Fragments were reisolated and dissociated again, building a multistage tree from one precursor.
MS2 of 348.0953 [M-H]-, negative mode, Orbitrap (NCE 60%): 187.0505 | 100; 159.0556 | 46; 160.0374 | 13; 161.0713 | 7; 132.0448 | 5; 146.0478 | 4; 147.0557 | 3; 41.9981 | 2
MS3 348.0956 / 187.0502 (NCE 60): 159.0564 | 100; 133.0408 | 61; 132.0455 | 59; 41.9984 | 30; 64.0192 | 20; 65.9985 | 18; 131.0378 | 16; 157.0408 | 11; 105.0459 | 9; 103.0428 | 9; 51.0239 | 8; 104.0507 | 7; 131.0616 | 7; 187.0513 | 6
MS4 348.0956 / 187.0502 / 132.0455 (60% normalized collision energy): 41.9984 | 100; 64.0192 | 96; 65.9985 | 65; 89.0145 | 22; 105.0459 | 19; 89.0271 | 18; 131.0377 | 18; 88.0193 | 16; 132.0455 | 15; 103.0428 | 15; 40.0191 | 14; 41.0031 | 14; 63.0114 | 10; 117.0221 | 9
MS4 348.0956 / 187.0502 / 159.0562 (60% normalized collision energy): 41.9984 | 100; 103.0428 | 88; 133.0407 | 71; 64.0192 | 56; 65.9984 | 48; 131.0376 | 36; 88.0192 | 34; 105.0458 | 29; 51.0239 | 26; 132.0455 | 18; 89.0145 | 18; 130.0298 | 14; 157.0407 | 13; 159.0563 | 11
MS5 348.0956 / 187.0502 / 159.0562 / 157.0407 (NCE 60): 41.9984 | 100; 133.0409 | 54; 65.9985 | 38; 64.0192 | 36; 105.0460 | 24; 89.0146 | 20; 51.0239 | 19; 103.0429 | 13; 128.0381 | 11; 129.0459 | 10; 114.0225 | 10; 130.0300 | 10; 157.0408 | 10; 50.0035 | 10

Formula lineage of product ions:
C17H13F3N3O2-, minus C7H6F3N gives C10H7N2O2-, minus C2HNO gives C8H6NO-
C17H13F3N3O2-, minus C7H6F3N gives C10H7N2O2-, minus CO gives C9H7N2O-, minus H2 gives C9H5N2O-
Q: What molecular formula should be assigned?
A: C17H14F3N3O2
Q: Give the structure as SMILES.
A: Cc1cc(C)n(CC(=O)Nc2ccccc2C(F)(F)F)c(=O)c1C#N
